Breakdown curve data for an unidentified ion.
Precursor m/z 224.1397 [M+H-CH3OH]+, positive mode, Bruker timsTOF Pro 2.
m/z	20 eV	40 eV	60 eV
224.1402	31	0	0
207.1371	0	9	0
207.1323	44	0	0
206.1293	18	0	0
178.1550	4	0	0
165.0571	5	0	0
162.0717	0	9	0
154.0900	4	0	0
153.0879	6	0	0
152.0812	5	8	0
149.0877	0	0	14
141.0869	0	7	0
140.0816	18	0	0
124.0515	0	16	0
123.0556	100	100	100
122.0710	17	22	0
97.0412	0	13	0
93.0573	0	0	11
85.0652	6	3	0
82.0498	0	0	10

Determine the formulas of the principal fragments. 206.1293 C11H16N3O+, 140.0816 C6H10N3O+, 124.0515 C5H6N3O+, 123.0556 C6H7N2O+, 122.0710 C6H8N3+, 93.0573 C6H7N+
Formula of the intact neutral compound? C12H21N3O3
Structure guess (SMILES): COCC(C)(CCO)NC(=O)c1n[nH]c(C)c1C
Chemical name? N-(4-hydroxy-1-methoxy-2-methylbutan-2-yl)-4,5-dimethyl-1H-pyrazole-3-carboxamide
